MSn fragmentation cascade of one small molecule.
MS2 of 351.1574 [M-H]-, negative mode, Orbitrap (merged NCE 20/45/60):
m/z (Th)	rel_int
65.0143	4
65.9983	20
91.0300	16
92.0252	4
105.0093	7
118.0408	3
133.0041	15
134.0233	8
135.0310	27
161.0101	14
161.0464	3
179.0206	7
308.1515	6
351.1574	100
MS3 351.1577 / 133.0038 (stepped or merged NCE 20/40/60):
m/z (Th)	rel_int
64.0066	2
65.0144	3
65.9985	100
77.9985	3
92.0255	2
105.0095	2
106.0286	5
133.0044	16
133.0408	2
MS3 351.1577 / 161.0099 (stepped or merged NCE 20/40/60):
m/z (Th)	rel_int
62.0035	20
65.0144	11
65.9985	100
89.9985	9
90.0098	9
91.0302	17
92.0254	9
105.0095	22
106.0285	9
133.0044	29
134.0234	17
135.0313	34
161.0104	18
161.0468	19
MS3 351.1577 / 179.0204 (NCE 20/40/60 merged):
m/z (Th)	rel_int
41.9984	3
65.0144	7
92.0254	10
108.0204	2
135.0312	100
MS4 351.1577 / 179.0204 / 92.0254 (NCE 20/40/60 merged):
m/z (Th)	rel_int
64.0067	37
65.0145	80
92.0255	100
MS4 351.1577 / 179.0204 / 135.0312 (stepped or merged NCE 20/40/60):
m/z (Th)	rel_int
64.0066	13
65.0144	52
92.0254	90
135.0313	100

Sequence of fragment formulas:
C18H19N6O2-, minus C12H18N2 gives C6HN4O2-
Molecular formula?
C18H20N6O2
What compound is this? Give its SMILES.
Cc1cccc(N2CCN(C(=O)c3[nH]nc4c(=O)[nH]cnc34)CC2)c1C
